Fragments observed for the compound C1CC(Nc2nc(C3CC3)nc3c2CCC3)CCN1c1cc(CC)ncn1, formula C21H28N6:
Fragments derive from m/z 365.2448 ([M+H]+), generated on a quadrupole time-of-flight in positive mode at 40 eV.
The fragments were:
- 365.244|43%
- 242.165|3%
- 190.134|72%
- 188.119|23%
- 178.134|3%
- 176.119|34%
- 162.102|15%
- 159.092|3%
- 136.087|100%
- 109.076|2%
